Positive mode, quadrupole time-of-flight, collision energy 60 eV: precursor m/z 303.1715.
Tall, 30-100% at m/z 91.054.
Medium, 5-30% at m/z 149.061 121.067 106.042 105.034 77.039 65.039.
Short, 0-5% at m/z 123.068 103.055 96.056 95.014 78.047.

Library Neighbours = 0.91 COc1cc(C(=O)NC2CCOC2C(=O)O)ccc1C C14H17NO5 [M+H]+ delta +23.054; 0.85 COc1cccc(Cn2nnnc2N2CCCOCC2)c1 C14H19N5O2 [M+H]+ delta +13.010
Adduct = [M+H-H2O]+
Neutral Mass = 320.1736
Candidate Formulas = C15H29O5P (-1.5 ppm), C15H29FN2S2 (-2.6 ppm), C17H24N2O4 (+3.7 ppm), C12H24F4N2O3 (+7.8 ppm), C14H25F5O2 (-8.4 ppm); 29 CHNOPSFCl formulas within 10 ppm
Formula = C17H24N2O4
Precursor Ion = C17H23N2O3+
Diagnostic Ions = 105.034 = benzoyl; 77.039 = phenyl
Groups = amide; alcohol; methoxy; benzene ring; piperidine
Smiles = CNC(=O)CC1(O)CCCN(C(=O)c2ccc(C)c(OC)c2)C1
